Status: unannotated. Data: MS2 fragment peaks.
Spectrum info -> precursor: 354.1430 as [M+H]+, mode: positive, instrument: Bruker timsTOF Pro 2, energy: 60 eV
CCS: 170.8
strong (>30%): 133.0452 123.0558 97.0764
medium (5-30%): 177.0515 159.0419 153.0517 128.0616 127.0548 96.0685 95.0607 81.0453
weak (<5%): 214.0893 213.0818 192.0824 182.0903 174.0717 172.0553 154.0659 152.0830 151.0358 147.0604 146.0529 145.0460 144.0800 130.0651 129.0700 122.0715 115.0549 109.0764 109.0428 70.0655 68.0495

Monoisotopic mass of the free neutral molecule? 353.1351
Elemental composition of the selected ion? C17H19F3N3O2+
Interpreted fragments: 177.0515 C11H7F2+; 159.0419 C8H6F3+; 133.0452 C9H6F+; 123.0558 C6H7N2O+; 97.0764 C5H9N2+; 96.0685 C5H8N2+; 95.0607 C5H7N2+; 81.0453 C4H5N2+
Deduce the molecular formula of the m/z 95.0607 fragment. C5H7N2+
Going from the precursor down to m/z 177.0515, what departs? C6H12FN3O2
So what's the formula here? C17H18F3N3O2
Equivalents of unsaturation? 9
Which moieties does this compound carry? amide, alcohol, benzene ring, pyrrolidine, pyrazole, trifluoromethyl
Structure, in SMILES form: Cc1cc(C(=O)N2CC(O)CC2c2ccccc2C(F)(F)F)n(C)n1
